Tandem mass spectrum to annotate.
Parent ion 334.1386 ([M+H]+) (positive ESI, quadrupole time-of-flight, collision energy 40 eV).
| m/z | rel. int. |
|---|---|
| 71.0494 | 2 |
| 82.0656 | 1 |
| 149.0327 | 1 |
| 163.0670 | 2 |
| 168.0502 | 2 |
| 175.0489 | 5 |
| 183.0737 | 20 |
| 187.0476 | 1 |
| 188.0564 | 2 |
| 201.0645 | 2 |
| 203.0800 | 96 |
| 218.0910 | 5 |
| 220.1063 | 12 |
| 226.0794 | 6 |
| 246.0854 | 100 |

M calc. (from [M+H]+): 334.1386 - 1.0073 = 333.1313 Da
Q: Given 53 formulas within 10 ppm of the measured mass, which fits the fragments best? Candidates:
C12H15F4N7 -3.6 ppm, 100%
C14H18F3N3O3 +3.9 ppm, 100%
C12H15N9O3 +4.6 ppm, 100%
Same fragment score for C14H18F3N3O3 and C12H15F4N7; reported formula C14H18F3N3O3 (error +3.9 ppm, RDBE 6).
Product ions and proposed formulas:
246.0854 C10H11F3N3O+, loss of C4H8O2
220.1063 C9H13F3N3+, loss of C5H6O3
218.0910 C9H11F3N3+, loss of C5H8O3
203.0800 C9H10F3N2+, loss of C5H9NO3
175.0489 C7H6F3N2+, loss of C7H13NO3
Structure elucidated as O=C(OC1CCOC1)N1CCC(c2ncc(C(F)(F)F)[nH]2)CC1; its formula is C14H18F3N3O3.
Stereochemical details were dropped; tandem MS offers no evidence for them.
